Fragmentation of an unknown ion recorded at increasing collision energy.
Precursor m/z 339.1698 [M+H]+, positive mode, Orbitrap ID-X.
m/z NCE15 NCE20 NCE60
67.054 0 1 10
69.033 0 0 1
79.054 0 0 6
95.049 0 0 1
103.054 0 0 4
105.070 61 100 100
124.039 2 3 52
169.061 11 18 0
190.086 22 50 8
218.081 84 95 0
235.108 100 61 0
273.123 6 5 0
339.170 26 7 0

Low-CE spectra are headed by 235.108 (C12H15N2O3+); high-CE spectra are headed by 105.070 (C8H9+).
Fragments	235.108 C12H15N2O3+, 218.081 C12H12NO3+, 190.086 C11H12NO2+, 169.061 C7H9N2O3+, 124.039 C6H6NO2+, 105.070 C8H9+, 67.054 C5H7+
Formula	C20H22N2O3
Smiles	CC(NC(=O)C(C)N1C(=O)C2C3C=CC(C3)C2C1=O)c1ccccc1
